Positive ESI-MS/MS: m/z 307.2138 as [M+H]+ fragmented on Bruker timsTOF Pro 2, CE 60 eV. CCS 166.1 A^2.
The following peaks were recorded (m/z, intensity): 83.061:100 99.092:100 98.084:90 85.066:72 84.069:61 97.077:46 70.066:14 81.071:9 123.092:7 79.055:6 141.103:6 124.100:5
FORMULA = C16H26N4O2
SMILES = CN1CCN(C(=O)CC2CCCCO2)CC1c1nccn1C
